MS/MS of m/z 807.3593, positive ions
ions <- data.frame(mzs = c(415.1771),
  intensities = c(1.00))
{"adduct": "[2M+Na]+", "neutral_mass": "392.1848", "formula": "C22H24N4O3", "smiles": "COc1ccccc1C(C)NC(=O)C(=O)Nc1cc(C)nn1-c1ccc(C)cc1", "instrument": "Bruker timsTOF Pro 2", "collision_energy": "20 eV", "ccs": "276.5"}
